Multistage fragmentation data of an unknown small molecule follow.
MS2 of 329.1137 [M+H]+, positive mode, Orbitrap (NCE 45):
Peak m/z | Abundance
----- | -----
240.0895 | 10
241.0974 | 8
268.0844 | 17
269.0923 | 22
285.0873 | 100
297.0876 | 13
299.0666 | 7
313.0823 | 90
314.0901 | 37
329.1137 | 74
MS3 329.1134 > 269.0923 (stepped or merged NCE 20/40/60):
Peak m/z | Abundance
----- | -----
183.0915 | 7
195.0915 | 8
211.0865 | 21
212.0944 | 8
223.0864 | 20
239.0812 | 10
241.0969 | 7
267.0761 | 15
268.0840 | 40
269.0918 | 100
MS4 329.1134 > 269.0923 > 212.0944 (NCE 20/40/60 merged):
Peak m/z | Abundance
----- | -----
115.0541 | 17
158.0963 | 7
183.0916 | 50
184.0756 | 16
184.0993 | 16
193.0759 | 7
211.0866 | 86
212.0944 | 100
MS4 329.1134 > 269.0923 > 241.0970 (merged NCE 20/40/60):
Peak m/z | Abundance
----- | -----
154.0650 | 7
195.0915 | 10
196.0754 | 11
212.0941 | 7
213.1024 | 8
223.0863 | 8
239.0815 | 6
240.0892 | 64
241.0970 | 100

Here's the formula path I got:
C17H17N2O5+ -(C2H4O2)-> C15H13N2O3+ -(CO)-> C14H13N2O2+
1. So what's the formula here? C17H16N2O5
2. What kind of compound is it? Naphthyridines
3. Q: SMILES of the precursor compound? COc1cc2nc(O)c3c(C)nc(C)c(C(=O)O)c3c2cc1OC
